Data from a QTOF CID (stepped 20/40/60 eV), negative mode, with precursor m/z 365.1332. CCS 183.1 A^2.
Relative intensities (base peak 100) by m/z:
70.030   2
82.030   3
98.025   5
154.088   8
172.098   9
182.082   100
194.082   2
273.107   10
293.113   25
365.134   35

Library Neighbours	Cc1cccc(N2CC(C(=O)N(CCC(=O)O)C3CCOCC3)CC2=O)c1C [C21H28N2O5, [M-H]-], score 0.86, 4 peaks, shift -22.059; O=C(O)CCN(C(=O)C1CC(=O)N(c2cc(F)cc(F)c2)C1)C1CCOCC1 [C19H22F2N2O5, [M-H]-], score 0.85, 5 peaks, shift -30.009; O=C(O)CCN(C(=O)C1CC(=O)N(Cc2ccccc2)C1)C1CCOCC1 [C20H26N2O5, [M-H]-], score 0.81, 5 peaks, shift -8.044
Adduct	[M-H]-
Formula	C15H21F3N2O5
Fragments	293.113 C12H16F3N2O3-; 182.082 C9H12NO3-; 172.098 C8H14NO3-; 154.088 C8H12NO2-; 98.025 C4H4NO2-; 82.030 C4H4NO-
Groups	carboxylic acid, amide, lactam, trifluoromethyl
Name	3-{1-[5-oxo-1-(2,2,2-trifluoroethyl)pyrrolidin-3-yl]-N-[(oxolan-2-yl)methyl]formamido}propanoic acid
Smiles	C(C1CCCO1)N(CCC(=O)O)C(=O)C1CC(=O)N(CC(F)(F)F)C1
